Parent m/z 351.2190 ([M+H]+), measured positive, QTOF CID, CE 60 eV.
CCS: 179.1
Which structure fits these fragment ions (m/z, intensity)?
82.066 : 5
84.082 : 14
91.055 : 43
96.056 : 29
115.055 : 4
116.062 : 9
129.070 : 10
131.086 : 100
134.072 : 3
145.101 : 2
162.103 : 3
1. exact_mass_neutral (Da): 350.2107
2. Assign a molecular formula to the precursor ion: C21H27N4O+
3. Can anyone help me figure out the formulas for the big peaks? 131.086 C10H11+; 129.070 C10H9+; 116.062 C9H8+; 115.055 C9H7+; 96.056 C4H6N3+; 91.055 C7H7+; 84.082 C5H10N+; 82.066 C5H8N+
4. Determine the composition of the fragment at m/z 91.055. C7H7+
5. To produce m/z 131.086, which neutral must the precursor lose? C11H16N4O
6. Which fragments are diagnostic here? 91.055 = benzyl/tropylium, 84.082 = tetrahydropyridinium (piperidine type)
7. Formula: C21H26N4O
8. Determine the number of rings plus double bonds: 11
9. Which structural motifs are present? amide; aniline nitrogen; benzene ring; piperidine
10. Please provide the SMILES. O=C(CC1CCCc2ccccc21)N1CCC(Nc2cccnn2)CC1
